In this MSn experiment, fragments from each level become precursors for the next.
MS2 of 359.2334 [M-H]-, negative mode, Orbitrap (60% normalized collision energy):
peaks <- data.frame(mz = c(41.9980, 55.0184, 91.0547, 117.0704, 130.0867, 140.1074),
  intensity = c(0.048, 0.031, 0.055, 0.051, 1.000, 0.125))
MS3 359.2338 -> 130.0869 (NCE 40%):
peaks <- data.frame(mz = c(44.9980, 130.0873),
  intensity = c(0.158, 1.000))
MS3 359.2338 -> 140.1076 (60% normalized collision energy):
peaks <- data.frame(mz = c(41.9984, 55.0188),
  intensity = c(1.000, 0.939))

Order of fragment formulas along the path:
C21H31N2O3- -(C15H19NO)-> C6H12NO2-
C21H31N2O3- -(C13H17NO2)-> C8H14NO-
Question: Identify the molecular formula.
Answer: C21H32N2O3
Question: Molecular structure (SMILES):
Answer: CCC(C)C(NC(=O)C(C)N1CCC(Cc2ccccc2)CC1)C(=O)O
